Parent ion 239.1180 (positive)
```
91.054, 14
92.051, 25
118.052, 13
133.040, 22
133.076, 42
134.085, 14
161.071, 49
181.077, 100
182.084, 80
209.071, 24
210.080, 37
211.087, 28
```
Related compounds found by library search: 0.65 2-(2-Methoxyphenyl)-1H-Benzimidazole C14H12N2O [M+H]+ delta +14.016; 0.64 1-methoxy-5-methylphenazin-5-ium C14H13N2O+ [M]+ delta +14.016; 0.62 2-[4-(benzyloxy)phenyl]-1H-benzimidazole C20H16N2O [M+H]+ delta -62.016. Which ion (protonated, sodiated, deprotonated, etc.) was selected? [M+H-CH3OH]+. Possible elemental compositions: C7H20FN6O2P (0.0 ppm), C16H18N2O2 (+0.4 ppm), C11H19ClN6 (+3.6 ppm), C11H24FO4P (-9.9 ppm); 21 CHNOPSFCl formulas within 10 ppm. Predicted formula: C16H18N2O2. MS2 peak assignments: 211.087 C13H11N2O+; 210.080 C13H10N2O+; 209.071 C13H9N2O+; 182.084 C12H10N2+; 181.077 C12H9N2+; 161.071 C9H9N2O+; 133.076 C8H9N2+; 92.051 C6H6N+. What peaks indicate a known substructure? 91.054 = benzyl/tropylium. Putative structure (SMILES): CCN(C(=O)C(OC)c1ccccc1)c1cccnc1. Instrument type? Bruker timsTOF Pro 2. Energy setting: 40 eV.
